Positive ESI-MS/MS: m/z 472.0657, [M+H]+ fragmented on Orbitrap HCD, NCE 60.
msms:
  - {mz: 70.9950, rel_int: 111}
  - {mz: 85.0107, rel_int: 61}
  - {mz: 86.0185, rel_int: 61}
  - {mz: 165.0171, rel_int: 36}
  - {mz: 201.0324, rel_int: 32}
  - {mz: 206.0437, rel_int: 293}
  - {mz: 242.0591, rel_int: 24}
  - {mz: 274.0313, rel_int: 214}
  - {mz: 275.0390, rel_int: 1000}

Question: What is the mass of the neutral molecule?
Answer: 471.0586
Question: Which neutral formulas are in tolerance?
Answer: C21H17F4NO3S2 (-0.4 ppm), C15H20Cl2F5N3O2S (+2.3 ppm), C18H11ClFN9O4 (-4.7 ppm), C12H19Cl2N9O5S (-4.8 ppm); 206 CHNOPSFCl formulas within 5 ppm
Question: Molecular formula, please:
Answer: C21H17F4NO3S2
Question: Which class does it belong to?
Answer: Benzenoids > Benzene and substituted derivatives > Phenoxyacetic acid derivatives
Question: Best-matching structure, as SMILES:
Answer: Cc1cc(SCc2sc(-c3ccc(C(F)(F)F)c(F)c3)nc2C)ccc1OCC(=O)O
